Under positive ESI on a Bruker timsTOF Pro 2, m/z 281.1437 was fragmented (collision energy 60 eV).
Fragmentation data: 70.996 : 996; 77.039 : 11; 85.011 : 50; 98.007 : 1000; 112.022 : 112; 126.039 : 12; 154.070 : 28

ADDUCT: [M+H]+
FORMULA: C13H20N4OS
SMILES: CC(O)Cc1cn(Cc2csc(C(C)(C)C)n2)nn1
NAME: 1-{1-[(2-tert-butyl-1,3-thiazol-4-yl)methyl]-1H-1,2,3-triazol-4-yl}propan-2-ol
